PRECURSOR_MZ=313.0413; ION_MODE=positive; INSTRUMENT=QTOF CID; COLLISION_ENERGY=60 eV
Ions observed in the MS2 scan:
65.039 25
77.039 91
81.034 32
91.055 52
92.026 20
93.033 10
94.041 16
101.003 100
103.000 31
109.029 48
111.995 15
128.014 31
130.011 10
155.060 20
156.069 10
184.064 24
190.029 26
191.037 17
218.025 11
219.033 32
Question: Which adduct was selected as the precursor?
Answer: [M+H]+
Question: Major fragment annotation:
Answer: 111.995 C5H3ClN+, 93.033 C6H5O+, 91.055 C7H7+, 77.039 C6H5+, 65.039 C5H5+
Question: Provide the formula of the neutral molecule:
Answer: C13H13ClN2O3S
Question: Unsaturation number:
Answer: 8
Question: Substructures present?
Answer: sulfonamide, benzene ring, pyridine, aryl chloride
Question: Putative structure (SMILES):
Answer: c1nc(NS(=O)(=O)c2ccc(OCC)cc2)ccc1Cl
